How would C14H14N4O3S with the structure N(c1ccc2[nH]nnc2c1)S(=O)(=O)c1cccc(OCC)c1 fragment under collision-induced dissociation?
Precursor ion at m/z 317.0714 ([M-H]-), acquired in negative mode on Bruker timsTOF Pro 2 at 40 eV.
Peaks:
│ mass/charge │ Abund │ Annotation │
│ 92.0257 │ 8 │  │
│ 93.0340 │ 5 │ C6H5O- │
│ 121.0654 │ 65 │ C8H9O- │
│ 132.0433 │ 8 │  │
│ 137.0599 │ 6 │  │
│ 185.0279 │ 100 │ C8H9O3S- │
